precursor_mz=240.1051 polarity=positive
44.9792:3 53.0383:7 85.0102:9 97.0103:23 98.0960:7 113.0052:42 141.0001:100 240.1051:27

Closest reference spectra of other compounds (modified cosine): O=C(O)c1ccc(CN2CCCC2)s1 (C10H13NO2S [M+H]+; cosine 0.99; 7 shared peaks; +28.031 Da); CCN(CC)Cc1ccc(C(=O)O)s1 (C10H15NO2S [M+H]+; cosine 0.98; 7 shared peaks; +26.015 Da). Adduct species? [M+H]+. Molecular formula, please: C12H17NO2S. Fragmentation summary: 141.0001 C6H5O2S+, 113.0052 C5H5OS+, 97.0103 C5H5S+. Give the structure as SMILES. CC1CCCCN1Cc1ccc(C(=O)O)s1. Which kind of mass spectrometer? Orbitrap ID-X. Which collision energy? merged NCE 20/30/60.
